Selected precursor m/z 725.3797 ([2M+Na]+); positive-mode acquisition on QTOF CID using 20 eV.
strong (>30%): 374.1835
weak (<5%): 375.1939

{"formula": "C21H25N3O2", "fragments": "374.1835 C21H25N3NaO2+"}
